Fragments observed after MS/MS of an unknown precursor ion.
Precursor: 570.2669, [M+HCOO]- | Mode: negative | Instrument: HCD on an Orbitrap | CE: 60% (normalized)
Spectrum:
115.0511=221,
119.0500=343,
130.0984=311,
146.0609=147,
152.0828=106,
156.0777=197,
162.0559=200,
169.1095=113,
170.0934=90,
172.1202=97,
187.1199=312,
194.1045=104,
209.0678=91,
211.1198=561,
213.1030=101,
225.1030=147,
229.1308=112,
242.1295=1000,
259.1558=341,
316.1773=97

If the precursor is [M+HCOO]-, then M = 570.2669 - 44.9982 = 525.2687 Da.
108 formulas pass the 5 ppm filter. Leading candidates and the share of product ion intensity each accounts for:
C27H36FN7OS +0.2 ppm, 100%
C18H39N9O7S -1.2 ppm, 100%
C26H35N7O5 -2.4 ppm, 100%
Coverage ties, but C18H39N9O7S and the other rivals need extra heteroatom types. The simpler C26H35N7O5 is right (-2.4 ppm; RDBE 13).
Fragment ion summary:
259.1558 C14H19N4O-, loss of C13H17N3O6
242.1295 C14H16N3O-, loss of C13H20N4O6
211.1198 C9H15N4O2-, loss of C18H21N3O5
187.1199 C7H15N4O2-, loss of C20H21N3O5
119.0500 C8H7O-, loss of C19H29N7O6
Portions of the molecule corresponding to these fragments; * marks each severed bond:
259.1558 *C(Cc1ccccc1)NC(=O)C(*)CCCN=C(N)N
187.1199 *C(=O)NC(CCCN=C(N)N)C(*)=O
119.0500 *C(*)Cc1ccc(O)cc1
Identification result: DTP3 (C26H35N7O5) with SMILES CC(=O)NC(Cc1ccc(O)cc1)C(=O)NC(CCCN=C(N)N)C(=O)NC(Cc1ccccc1)C(N)=O.
Exact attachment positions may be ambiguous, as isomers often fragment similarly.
